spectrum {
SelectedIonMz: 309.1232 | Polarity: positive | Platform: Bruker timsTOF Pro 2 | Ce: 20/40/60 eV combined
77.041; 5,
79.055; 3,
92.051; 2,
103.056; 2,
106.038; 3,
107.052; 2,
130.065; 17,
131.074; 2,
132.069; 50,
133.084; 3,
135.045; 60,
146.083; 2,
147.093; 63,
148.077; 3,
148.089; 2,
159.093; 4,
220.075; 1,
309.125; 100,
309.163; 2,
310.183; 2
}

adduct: [M+H]+
formula: C18H16N2O3
smiles: Cc1cc2cc[nH]c2cc1NC(=O)Cc1ccc2c(c1)OCO2
name: 2-(1,3-dioxaindan-5-yl)-N-(5-methyl-1H-indol-6-yl)acetamide
